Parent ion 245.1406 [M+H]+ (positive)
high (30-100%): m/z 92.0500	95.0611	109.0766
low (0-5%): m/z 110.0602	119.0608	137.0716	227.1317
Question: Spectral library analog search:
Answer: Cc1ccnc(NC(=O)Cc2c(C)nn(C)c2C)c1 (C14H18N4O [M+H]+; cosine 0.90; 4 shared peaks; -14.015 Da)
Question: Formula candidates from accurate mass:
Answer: C10H17FN4O2 (-0.9 ppm), C13H16N4O (+3.7 ppm), C12H21ClN2O (-3.8 ppm), C12H20O5 (+9.2 ppm); 9 CHNOPSFCl formulas within 10 ppm
Question: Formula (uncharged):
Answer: C13H16N4O
Question: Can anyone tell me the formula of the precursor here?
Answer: C13H17N4O+
Question: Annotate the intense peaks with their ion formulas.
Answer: 137.0716 C7H9N2O+; 109.0766 C6H9N2+; 95.0611 C5H7N2+; 92.0500 C6H6N+
Question: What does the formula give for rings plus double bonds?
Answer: 8
Question: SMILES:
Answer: Cc1cccnc1NC(=O)CCc1cnn(C)c1
Question: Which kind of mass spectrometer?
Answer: Bruker timsTOF Pro 2
Question: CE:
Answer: 40 eV
Question: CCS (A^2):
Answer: 151.0
